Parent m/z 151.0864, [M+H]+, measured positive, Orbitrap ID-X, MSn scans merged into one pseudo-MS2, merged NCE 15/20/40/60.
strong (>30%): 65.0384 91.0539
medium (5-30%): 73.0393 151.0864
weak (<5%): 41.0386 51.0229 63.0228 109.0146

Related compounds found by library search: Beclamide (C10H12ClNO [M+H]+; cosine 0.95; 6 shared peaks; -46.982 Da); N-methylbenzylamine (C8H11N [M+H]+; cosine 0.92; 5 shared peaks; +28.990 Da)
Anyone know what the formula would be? C8H10N2O
Which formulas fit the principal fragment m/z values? 91.0539 C7H7+, 73.0393 C2H5N2O+
What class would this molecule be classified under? Benzenoids / Benzene and substituted derivatives
So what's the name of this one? Benzylurea
Annotation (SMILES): NC(=O)NCc1ccccc1
